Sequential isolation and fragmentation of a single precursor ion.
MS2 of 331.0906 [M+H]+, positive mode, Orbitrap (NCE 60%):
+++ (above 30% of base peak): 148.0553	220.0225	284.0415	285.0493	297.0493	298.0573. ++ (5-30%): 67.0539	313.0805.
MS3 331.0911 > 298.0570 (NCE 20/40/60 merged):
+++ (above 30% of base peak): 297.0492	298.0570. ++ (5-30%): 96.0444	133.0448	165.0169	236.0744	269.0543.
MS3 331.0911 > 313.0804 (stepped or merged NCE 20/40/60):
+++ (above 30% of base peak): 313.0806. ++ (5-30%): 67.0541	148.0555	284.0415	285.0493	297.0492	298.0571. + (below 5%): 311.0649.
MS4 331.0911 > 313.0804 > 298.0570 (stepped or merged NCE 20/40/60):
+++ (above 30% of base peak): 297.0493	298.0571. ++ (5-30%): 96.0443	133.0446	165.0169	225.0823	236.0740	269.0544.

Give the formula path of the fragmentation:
C17H16FN2O2S+ -(CH5O)-> C16H11FN2OS+
C17H16FN2O2S+ -(H2O)-> C17H14FN2OS+ -(CH3)-> C16H11FN2OS+
Formula: C17H15FN2O2S
Smiles: O=c1[nH]c(C2CCOCC2)nc2cc(-c3ccc(F)cc3)sc12
